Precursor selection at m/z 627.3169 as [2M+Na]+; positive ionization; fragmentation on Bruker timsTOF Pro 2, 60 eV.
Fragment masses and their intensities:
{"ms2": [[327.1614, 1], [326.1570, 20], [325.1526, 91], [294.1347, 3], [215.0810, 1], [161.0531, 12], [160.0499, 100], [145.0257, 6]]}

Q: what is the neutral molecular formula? C17H22N2O3
What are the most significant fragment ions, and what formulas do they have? 325.1526 C17H22N2NaO3+, 145.0257 C7H6NaO2+
Structure, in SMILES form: COc1cc(C)ccc1OCc1noc(C2CCCCC2)n1
